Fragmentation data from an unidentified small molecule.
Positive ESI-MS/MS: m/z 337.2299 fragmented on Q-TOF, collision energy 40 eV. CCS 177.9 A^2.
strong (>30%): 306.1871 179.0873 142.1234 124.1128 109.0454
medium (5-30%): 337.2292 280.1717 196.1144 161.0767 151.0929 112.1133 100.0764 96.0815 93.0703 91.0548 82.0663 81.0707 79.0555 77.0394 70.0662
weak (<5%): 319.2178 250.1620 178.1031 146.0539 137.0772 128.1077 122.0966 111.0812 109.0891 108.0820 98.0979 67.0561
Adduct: [M+H]+
Formula: C19H29FN2O2
Groups: amide; alcohol; tertiary amine; benzene ring; piperidine; aryl fluoride
Smiles: CC(CC(=O)NC1(CCO)CCN(C)CC1)Cc1cccc(F)c1
